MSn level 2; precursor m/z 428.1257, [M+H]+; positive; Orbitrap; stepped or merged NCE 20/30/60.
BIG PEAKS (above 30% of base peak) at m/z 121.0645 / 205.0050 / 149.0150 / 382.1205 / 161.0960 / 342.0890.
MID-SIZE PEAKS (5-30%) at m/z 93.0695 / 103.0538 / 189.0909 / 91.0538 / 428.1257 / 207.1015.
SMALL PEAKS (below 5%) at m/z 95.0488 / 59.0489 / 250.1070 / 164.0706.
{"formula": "C23H22ClNO5", "smiles": "CC(C)(Oc1ccc(CCNC(=O)c2ccc(-c3ccc(Cl)cc3)o2)cc1)C(=O)O"}
